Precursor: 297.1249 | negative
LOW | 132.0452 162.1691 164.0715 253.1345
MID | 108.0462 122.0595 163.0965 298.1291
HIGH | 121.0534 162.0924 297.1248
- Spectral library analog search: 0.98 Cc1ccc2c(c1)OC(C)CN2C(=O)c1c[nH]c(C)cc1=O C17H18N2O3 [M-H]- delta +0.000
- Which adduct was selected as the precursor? [M-H]-
- Molecular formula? C17H18N2O3
- Looking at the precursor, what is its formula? C17H17N2O3-
- Please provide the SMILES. c1[nH]c(C)cc(=O)c1C(=O)N1CC(C)Oc2ccc(C)cc21
- Which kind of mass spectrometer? Bruker timsTOF Pro 2
- Which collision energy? 20/40/60 eV combined
- CCS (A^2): 173.0
